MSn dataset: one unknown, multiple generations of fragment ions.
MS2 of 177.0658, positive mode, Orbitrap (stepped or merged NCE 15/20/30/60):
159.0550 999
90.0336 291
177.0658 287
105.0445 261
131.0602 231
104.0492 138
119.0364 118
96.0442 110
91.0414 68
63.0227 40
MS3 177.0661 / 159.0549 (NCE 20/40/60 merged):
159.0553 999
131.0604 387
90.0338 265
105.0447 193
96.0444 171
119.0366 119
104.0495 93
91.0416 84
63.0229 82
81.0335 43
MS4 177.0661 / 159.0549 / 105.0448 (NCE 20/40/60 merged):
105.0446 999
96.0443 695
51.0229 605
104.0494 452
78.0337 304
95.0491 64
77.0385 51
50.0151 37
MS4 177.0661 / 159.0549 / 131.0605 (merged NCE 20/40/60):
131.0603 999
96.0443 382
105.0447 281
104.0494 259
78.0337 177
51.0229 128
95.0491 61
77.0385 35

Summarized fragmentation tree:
C9H9N2O2+, minus H2O gives C9H7N2O+, minus C3H2O gives C6H5N2+
C9H9N2O2+, minus H2O gives C9H7N2O+, minus CO gives C8H7N2+
adduct	[M+H]+
formula	C9H8N2O2
smiles	Cc1nc(C(=O)O)c2ccccn12
